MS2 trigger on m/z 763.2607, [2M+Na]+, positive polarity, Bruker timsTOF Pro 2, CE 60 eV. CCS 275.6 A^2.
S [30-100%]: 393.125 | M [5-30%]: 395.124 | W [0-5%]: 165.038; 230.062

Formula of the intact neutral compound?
C20H22N2O3S
What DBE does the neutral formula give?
11
What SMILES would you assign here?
O(C)c1ccccc1N1CCC(NC(=O)c2cc3c(s2)CCCC3)C1=O
